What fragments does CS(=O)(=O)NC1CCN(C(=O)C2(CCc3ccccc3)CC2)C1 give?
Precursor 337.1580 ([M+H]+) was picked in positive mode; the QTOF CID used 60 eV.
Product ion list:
- strong (>30%): 91.055	117.070
- medium (5-30%): 77.038	85.040	103.054	105.071	115.055	127.056	128.062	129.070	130.078	143.085
- weak (<5%): 65.038	67.054	70.066	96.025	127.054	145.101	153.073
